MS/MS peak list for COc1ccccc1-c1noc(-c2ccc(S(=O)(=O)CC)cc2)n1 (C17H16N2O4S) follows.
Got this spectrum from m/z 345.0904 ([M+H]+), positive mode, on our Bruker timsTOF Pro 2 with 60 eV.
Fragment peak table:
strong (>30%): 93.0340 [C6H5O+] 121.0287
medium (5-30%): 65.0391 [C5H5+] 76.0313 [C6H4+] 92.0262 [C6H4O+] 104.0261
weak (<5%): 77.0387 [C6H5+] 94.9956 [C5H3S+] 120.0210 122.9901 [C6H3OS+] 123.9979 [C6H4OS+] 141.0007 [C6H5O2S+]
Collision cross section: 182.9
